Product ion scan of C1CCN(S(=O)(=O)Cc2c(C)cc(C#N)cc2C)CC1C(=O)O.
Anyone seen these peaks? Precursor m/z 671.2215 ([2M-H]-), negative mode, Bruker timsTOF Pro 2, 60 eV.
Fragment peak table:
# moderate, 5–30 %
128.0714 [C6H10NO2-]	130.0659 [C9H8N-]
# intense, > 30 %
148.0437 [C5H10NO2S-]	291.1170 [C15H19N2O2S-]
